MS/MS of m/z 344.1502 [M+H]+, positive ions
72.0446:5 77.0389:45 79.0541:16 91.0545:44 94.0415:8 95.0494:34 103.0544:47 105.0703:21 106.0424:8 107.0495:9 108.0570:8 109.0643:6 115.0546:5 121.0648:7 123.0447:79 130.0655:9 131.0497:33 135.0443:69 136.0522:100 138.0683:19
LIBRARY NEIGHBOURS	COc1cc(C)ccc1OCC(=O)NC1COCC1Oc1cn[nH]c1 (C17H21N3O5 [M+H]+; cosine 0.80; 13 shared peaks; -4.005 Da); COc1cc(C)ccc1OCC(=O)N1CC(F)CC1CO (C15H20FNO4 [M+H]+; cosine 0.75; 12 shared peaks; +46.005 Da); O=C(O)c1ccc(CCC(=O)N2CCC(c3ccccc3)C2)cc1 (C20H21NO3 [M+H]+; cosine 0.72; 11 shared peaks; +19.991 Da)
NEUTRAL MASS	343.1420
FORMULA	C19H21NO5
NAME	4-{2-[2-(2-methoxy-4-methylphenoxy)acetamido]ethyl}benzoic acid
SMILES	COc1cc(C)ccc1OCC(=O)NCCc1ccc(C(=O)O)cc1
INSTRUMENT	Bruker timsTOF Pro 2
COLLISION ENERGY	60 eV
CCS	178.2
